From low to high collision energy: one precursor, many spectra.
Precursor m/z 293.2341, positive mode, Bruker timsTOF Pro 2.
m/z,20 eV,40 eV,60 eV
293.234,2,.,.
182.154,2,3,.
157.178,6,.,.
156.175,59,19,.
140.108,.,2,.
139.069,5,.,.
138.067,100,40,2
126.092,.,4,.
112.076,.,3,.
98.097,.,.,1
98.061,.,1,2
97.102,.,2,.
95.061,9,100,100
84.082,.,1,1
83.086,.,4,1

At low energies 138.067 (C6H8N3O+) dominates the spectrum; 95.061 (C5H7N2+) does so at high energies.
1. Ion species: [M+H]+
2. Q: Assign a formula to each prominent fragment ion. 156.175 C10H22N+, 138.067 C6H8N3O+, 95.061 C5H7N2+
3. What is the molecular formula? C16H28N4O
4. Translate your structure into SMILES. CC(C)CCC1CCCCN1C(=O)NCc1nccn1C
